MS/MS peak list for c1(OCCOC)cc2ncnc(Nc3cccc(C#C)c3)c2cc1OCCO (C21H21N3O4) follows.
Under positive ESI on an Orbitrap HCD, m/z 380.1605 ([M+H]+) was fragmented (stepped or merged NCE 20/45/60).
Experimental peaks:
<mass_to_charge>278.0930 380.1609 276.0773 336.1345 250.0978 304.1086 59.0492 322.1191 277.0853 161.0348 118.0652 206.0605 260.0822 248.0824 290.0931 207.0796 205.0765 232.0873 136.0394 143.0604</mass_to_charge>
<ab>100 50 11 9 9 6 5 5 4 4 4 3 3 3 3 3 2 2 2 2</ab>
